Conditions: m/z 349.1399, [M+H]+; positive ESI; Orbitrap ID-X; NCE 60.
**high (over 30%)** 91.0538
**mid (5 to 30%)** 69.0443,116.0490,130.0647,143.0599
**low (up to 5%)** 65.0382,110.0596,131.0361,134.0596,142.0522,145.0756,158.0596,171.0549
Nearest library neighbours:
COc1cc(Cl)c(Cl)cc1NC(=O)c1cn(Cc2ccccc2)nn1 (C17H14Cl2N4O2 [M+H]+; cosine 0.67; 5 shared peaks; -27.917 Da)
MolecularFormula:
C18H16N6O2
Which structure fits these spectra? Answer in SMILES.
CC1=C(C(=O)OCc2ccccc2)C(c2ccccn2)n2nnnc2N1
